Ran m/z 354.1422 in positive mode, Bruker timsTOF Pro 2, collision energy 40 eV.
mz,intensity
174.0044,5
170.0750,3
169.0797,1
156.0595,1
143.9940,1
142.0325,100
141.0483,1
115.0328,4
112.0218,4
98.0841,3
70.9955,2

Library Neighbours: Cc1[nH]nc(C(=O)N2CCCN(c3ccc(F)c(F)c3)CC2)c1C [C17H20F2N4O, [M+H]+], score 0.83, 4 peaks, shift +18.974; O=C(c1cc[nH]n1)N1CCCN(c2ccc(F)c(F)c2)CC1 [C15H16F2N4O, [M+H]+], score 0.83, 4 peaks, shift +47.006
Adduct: [M+H]+
Candidate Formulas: C15H15N9O2 (+0.1 ppm), C9H22F3N5O4S (+1.3 ppm), C15H23N5OS2 (+1.5 ppm), C14H25ClFN3O2S (+2.6 ppm), C10H21FN7O4P (-7.8 ppm); 64 CHNOPSFCl formulas within 10 ppm
Formula: C15H23N5OS2
Fragments: 142.0325 C6H8NOS+; 115.0328 C4H7N2S+; 112.0218 C5H6NS+
Groups: methoxy, tertiary amine, thiazole
Smiles: CCc1nsc(N2CCCN(Cc3csc(COC)n3)CC2)n1
